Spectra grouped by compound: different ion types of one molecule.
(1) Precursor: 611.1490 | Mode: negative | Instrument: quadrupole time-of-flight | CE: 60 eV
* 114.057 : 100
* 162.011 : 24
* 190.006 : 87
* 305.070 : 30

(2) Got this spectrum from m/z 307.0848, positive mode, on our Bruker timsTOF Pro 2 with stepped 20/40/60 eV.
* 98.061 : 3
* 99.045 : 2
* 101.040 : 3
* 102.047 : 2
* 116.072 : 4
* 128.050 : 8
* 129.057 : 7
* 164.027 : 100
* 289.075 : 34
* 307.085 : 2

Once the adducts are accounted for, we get 306.0781 from 611.1490 as [2M-H]-, 306.0775 from 307.0848 as [M+H]+.
Deduce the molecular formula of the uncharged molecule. C15H15ClN2O3
Exercise: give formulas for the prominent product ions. from the [2M-H]- precursor, 305.070 C15H14ClN2O3-; 190.006 C10H5ClNO-; 162.011 C9H5ClN-; 114.057 C5H8NO2-
Output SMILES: O=C(Cc1c[nH]c2ccc(Cl)cc12)NCC1(C(=O)O)CC1
